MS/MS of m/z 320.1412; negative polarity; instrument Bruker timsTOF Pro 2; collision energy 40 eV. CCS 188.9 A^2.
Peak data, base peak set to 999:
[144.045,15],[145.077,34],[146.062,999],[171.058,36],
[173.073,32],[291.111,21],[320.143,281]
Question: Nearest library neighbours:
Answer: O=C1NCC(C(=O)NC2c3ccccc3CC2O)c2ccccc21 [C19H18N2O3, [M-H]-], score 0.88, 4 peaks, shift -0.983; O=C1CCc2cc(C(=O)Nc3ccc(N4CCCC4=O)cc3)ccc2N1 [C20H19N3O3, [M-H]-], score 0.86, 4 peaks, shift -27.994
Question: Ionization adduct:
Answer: [M-H]-
Question: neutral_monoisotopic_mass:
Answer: 321.1477
Question: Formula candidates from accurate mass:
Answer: C19H19N3O2 (+2.3 ppm), C18H24ClNO2 (-3.4 ppm), C16H23N3O2S (-8.2 ppm); 34 CHNOPSFCl formulas within 10 ppm
Question: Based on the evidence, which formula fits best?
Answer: C19H19N3O2
Question: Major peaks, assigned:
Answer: 173.073 C10H9N2O-, 171.058 C10H7N2O-, 146.062 C9H8NO-, 145.077 C9H9N2-
Question: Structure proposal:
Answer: O=C1CCc2cc(C(=O)Nc3ccc4c(c3)CNCC4)ccc2N1
